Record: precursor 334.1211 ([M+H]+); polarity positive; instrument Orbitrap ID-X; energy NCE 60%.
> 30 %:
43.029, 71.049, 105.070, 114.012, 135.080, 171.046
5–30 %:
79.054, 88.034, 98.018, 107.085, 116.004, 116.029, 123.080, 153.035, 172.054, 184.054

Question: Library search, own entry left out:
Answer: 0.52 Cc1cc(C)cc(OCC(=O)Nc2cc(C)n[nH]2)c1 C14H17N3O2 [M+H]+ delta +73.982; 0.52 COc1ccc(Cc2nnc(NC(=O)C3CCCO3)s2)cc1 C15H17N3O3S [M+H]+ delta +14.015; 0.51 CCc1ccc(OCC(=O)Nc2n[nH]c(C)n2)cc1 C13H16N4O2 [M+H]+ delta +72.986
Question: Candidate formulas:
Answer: C16H19N3O3S (-2.7 ppm), C10H24ClN3O5S (+3.9 ppm), C9H24N3O6PS (+4.4 ppm); 34 CHNOPSFCl formulas within 5 ppm
Question: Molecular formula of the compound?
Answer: C16H19N3O3S
Question: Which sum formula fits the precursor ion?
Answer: C16H20N3O3S+
Question: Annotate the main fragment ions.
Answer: 171.046 C6H9N3OS+, 105.070 C8H9+, 71.049 C4H7O+
Question: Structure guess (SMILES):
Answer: O(CC(=O)Nc1nnc(C2CCCO2)s1)c1c(C)cccc1C
